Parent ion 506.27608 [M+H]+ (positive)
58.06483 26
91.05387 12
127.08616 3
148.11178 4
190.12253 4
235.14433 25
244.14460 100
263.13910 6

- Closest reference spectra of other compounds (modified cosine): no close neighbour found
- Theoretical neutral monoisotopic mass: 505.2689
- Candidate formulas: C20H36F5N5O4 (+0.1 ppm), C28H35N5O4 (-0.2 ppm), C22H45F2NO5S2 (-3.8 ppm); 81 CHNOPSFCl formulas within 5 ppm
- What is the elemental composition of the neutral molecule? C28H35N5O4
- Key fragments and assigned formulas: 263.13910 C14H19N2O3+; 244.14460 C14H18N3O+; 235.14433 C13H19N2O2+; 91.05387 C7H7+; 58.06483 C3H8N+
- Diagnostic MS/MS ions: 91.05387 = benzyl/tropylium
- Chemotaxonomic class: Carboxylic acids and derivatives / Amino acids, peptides, and analogues
- Functional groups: amide; lactam; primary amine; benzene ring
- What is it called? Capromorelin
- Putative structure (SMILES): CN1N=C2CCN(C(=O)C(COCc3ccccc3)NC(=O)C(C)(C)N)CC2(Cc2ccccc2)C1=O
- Instrument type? Orbitrap ID-X
- Which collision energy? 30% (normalized)
